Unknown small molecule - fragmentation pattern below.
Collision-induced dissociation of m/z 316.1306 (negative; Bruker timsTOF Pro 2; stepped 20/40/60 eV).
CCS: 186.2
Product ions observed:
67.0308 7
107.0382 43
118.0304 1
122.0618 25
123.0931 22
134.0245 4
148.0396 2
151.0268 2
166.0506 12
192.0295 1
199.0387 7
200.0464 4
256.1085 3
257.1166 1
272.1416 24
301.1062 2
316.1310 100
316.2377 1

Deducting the [M-H]- adduct from the precursor gives 316.1306 + 1.0073 = 317.1379 Da.
Of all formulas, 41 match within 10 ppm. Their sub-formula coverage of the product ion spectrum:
C16H19N3O4 +1.0 ppm, 100%
C11H20ClN7O2 +3.7 ppm, 96%
C10H20N7O3P +4.3 ppm, 100%
C9H16FN9O3 +5.9 ppm, 100%
C14H18F3N3O2 +8.7 ppm, 98%
Fragment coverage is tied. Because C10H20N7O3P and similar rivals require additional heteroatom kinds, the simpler C16H19N3O4 is chosen (+1.0 ppm; RDBE 9).
What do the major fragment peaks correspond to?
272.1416 C15H18N3O2-, loss of carbon dioxide (CO2)
166.0506 C8H8NO3-, loss of C8H10N2O
134.0245 C7H4NO2-, loss of C9H14N2O2
123.0931 C7H11N2-, loss of C9H7NO4
122.0618 C7H8NO-, loss of C9H10N2O3
107.0382 C6H5NO-, loss of C10H13N2O3
67.0308 C3H3N2-, loss of C13H15NO4
Bond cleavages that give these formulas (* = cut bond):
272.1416 *c1ccc(NC(=O)c2cnn(C(C)(C)C)c2)cc1OC
166.0506 *Nc1ccc(C(=O)O)c(OC)c1
134.0245 *Nc1ccc(C(=O)O)c(*)c1
123.0931 *c1cnn(C(C)(C)C)c1
Answer: C16H19N3O4, COc1cc(NC(=O)c2cnn(C(C)(C)C)c2)ccc1C(=O)O
